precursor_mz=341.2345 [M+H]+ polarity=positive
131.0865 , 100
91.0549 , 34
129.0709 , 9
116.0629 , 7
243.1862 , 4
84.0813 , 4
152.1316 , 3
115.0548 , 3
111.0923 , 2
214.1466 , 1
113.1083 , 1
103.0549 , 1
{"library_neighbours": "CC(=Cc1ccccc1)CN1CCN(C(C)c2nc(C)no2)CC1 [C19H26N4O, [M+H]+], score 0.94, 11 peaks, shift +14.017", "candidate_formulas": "C12H30ClFN8 (+1.8 ppm), C20H28N4O (+2.7 ppm), C16H34ClFN2O2 (-6.1 ppm), C15H28F4N4 (+6.5 ppm), C19H32O5 (+6.6 ppm); 20 CHNOPSFCl formulas within 10 ppm", "formula": "C20H28N4O", "fragments": "131.0865 C10H11+; 129.0709 C10H9+; 91.0549 C7H7+", "smiles": "CCc1noc(C(C)N2CCN(CC(C)=Cc3ccccc3)CC2)n1", "instrument": "Bruker timsTOF Pro 2", "collision_energy": "40 eV", "ccs": "192.4"}
